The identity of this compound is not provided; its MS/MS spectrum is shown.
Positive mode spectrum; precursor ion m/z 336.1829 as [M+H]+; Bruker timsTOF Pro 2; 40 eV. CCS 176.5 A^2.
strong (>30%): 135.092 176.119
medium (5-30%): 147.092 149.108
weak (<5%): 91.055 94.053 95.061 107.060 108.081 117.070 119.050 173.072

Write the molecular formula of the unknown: C19H21N5O. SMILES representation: C1CC1n1cnc2c1CCN(Cc1nnc(-c3ccc(C)cc3)o1)C2.
